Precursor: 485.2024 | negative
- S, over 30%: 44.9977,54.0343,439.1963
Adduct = [M+HCOO]-
Neutral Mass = 440.2035
Formula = C21H27F3N4O3
Fragments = 439.1963 C21H26F3N4O3-, 54.0343 C3H4N-
Smiles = C1CN(CC(F)(F)F)CCC1CNC(=O)c1cc(-c2cc(OC)ccc2OC)nn1C
Instrument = Orbitrap ID-X
Collision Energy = NCE 15/20/60 merged
